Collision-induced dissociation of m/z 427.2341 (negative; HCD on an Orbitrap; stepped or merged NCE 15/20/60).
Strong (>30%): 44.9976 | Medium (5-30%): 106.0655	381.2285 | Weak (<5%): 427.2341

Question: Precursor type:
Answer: [M+HCOO]-
Question: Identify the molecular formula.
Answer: C22H30N4O2
Question: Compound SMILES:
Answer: COc1ccc(C(CNC(=O)Nc2cccc(C)c2)N2CCN(C)CC2)cc1
